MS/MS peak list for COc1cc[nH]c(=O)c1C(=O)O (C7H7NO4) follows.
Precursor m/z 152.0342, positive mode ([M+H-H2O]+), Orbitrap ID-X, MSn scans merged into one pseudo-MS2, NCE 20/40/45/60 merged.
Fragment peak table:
54.0098:11
56.0493:16
67.0175:13
69.0206:7
93.0207:7
99.0313:8
109.0156:10
152.0341:100
